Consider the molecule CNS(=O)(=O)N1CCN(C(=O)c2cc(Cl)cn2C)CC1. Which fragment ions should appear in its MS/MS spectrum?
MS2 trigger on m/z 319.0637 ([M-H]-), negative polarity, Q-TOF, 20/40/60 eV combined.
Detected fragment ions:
93.997 5
114.011 37
135.023 3
183.033 7
226.075 100
319.064 67
Collision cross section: 175.0
